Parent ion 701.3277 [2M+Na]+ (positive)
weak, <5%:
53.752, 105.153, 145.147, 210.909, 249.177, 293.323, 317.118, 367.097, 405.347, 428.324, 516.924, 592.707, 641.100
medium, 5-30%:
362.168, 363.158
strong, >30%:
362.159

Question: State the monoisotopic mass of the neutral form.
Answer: 339.1695
Question: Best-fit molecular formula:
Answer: C18H21N5O2
Question: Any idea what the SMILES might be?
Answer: n1nc(CCNC(=O)c2cccc(NC(C)C)c2)[nH]c1-c1ccco1
Question: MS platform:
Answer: Bruker timsTOF Pro 2
Question: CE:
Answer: 40 eV
Question: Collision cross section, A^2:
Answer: 256.4
